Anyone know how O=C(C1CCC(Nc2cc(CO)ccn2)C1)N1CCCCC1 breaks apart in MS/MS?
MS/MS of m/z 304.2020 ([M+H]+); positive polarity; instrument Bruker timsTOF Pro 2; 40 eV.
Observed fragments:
219.114   100%
125.071   76%
112.076   39%
151.051   36%
201.103   20%
180.139   17%
191.119   11%
86.097   10%
